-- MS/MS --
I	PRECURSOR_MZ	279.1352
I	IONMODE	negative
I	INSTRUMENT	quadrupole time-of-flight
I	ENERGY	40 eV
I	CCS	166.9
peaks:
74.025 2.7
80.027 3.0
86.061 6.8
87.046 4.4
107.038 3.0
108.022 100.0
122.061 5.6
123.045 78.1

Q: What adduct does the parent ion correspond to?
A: [M-H]-
Q: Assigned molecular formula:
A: C14H20N2O4
Q: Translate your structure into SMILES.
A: O(CC(=O)NCC(C)(C)C(N)=O)c1cccc(OC)c1
Q: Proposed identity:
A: 3-[2-(3-methoxyphenoxy)acetamido]-2,2-dimethylpropanamide
